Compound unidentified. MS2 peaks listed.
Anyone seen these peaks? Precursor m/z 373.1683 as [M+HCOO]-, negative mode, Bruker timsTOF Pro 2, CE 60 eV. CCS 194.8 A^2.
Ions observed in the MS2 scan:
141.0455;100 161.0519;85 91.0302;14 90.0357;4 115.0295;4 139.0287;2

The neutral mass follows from [M+HCOO]- as 373.1683 - 44.9982 = 328.1701 Da.
Of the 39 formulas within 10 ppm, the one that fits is C18H21FN4O (+0.5 ppm, RDBE 10).
Observed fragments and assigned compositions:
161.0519 C9H6FN2-, loss of C10H16N2O3
141.0455 C9H5N2-, loss of C10H17FN2O3
91.0302 C5H3N2-, loss of C14H19FN2O3
Fragments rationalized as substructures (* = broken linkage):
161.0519 *c1ccc(-n2ccnc2)c(F)c1
141.0455 *c1ccc(-n2ccnc2)c(*)c1
Candidate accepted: c1(CNC(=O)NC(C2CC2)C2CC2)ccc(-n2ccnc2)c(F)c1, C18H21FN4O.
